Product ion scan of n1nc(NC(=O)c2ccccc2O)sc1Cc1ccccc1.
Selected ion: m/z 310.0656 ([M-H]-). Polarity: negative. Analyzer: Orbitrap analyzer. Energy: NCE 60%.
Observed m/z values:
> 30 %: m/z 57.9751 72.9860 161.0348
5–30 %: m/z 41.0140 93.0340 [C6H5O-] 148.0217 190.0436 [C9H8N3S-]
